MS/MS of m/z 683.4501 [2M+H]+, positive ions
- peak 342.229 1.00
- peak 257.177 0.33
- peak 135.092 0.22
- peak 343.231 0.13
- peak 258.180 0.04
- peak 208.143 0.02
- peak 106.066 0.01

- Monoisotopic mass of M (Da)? 341.2216
- Formula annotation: C19H27N5O
- Assigned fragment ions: 342.229 C19H28N5O+; 257.177 C15H21N4+; 135.092 C8H11N2+
- 2D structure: CC(C)NC(=O)Nc1ccc(CNC2CCCc3c2cnn3C)cc1
- Instrument: Bruker timsTOF Pro 2
- Which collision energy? 40 eV
- CCS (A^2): 257.8
